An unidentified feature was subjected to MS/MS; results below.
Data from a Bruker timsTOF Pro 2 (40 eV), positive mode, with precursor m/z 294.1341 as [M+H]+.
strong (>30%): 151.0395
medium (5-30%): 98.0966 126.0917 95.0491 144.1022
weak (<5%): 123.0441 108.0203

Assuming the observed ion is [M+H]+, M is 294.1341 - 1.0073 = 293.1268 Da.
Candidate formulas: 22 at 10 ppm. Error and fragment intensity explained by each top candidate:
C15H19NO5 +1.7 ppm, 100%
C13H21F2NO2S +2.4 ppm, 100%
C6H18F3N7OS +7.7 ppm, 80%
Fragment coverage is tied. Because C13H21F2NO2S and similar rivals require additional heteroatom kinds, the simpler C15H19NO5 is chosen (+1.7 ppm; RDBE 7).
So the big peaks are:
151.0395 C8H7O3+, loss of C7H13NO2
144.1022 C7H14NO2+, loss of C8H6O3
126.0917 C7H12NO+, loss of C8H8O4
123.0441 C7H7O2+, loss of C8H13NO3
98.0966 C6H12N+, loss of C9H8O5
95.0491 C6H7O+, loss of C9H13NO4
Cleaved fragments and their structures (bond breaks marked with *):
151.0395 *C(=O)c1ccc(OC)cc1O
144.1022 *N1CC(C(=O)O)CCC1C
123.0441 *c1ccc(OC)cc1O
98.0966 *C1CCC(C)N(*)C1
Structure: OC(=O)C1CCC(C)N(C(=O)c2ccc(OC)cc2O)C1 (C15H19NO5).
